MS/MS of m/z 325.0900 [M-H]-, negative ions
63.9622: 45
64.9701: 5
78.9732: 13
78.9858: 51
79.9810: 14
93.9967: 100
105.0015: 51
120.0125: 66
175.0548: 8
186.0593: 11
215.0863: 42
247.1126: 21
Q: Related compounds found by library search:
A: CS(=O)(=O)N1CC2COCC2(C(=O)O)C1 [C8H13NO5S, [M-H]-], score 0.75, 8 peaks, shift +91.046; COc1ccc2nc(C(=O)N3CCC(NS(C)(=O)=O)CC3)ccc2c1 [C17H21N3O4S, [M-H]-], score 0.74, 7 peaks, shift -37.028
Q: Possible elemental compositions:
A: C11H19F5O3S (-0.7 ppm), C11H22N2O5S2 (+0.8 ppm), C11H20ClFN4O2S (-2.1 ppm), C11H17ClF6N2 (-3.6 ppm), C14H21F3OS2 (-4.0 ppm); 36 CHNOPSFCl formulas within 5 ppm
Q: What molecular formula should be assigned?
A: C11H22N2O5S2
Q: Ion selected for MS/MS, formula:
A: C11H21N2O5S2-
Q: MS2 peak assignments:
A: 120.0125 C3H6NO2S-, 105.0015 C3H5O2S-, 93.9967 CH4NO2S-
Q: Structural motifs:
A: methoxy, sulfonamide, piperidine
Q: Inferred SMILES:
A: COC1(CNS(=O)(=O)C2CC2)CCN(S(C)(=O)=O)CC1
Q: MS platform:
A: Orbitrap ID-X
Q: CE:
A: NCE 60
